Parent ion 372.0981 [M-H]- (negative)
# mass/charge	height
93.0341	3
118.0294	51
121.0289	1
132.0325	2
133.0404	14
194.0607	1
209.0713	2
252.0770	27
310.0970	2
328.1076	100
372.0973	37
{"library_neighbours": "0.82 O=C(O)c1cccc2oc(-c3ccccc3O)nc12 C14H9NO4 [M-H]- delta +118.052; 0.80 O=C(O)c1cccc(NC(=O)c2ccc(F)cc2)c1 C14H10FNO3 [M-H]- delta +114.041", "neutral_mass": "373.1063", "formula": "C21H15N3O4", "fragments": "328.1076 C20H14N3O2-; 252.0770 C14H10N3O2-", "rdbe": "16", "class": "Triazoles", "smiles": "O=C(O)c1ccc(-n2nc(-c3ccccc3O)nc2-c2ccccc2O)cc1", "name": "Deferasirox", "instrument": "Orbitrap ID-X", "collision_energy": "NCE 20/30/60 merged"}
